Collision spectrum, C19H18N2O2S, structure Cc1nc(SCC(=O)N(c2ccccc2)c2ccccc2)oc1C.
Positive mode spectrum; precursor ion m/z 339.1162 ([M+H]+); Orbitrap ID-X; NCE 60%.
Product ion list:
abundant [>30%]: 55.054 82.065 128.016 [C5H6NOS+] 142.032 [C6H8NOS+] | less abundant [5-30%]: 42.034 54.034 [C3H4N+] 58.995 [C2H3S+] 93.057 [C6H7N+] 98.060 [C5H8NO+] 100.021 [C4H6NS+] 104.049 [C7H6N+] 167.073 [C12H9N+] 170.027 [C7H8NO2S+] 170.071 180.081 [C13H10N+] 182.096 [C13H12N+]
